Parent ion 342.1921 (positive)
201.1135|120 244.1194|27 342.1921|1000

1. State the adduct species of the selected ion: [M+H]+
2. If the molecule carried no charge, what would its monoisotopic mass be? 341.1852
3. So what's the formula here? C18H23N5O2
4. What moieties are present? alcohol; urea; benzene ring
5. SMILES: OC1CCC(NC(=O)N2CCn3c(nnc3-c3ccccc3)C2)CC1
6. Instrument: Orbitrap ID-X
7. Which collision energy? 20% (normalized)
